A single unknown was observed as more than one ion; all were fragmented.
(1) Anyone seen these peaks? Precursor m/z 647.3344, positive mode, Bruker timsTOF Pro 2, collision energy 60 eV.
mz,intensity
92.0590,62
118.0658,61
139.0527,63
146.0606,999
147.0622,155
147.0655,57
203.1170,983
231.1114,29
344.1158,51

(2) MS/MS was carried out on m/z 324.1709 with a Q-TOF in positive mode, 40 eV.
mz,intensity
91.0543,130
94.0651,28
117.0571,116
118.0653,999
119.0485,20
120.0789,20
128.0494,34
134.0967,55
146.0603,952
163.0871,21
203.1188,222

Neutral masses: 323.1636 from 647.3344 as [2M+H]+; 323.1636 from 324.1709 as [M+H]+.
FORMULA	C19H21N3O2
FRAGMENTS	from the [M+H]+ precursor, 203.1188 C12H15N2O+, 146.0603 C9H8NO+, 118.0653 C8H8N+, 117.0571 C8H7N+, 91.0543 C7H7+
NAME	2-methyl-N-phenyl-2-{[2-(pyridin-3-yl)cyclopropyl]formamido}propanamide
SMILES	CC(C)(NC(=O)C1CC1c1cccnc1)C(=O)Nc1ccccc1
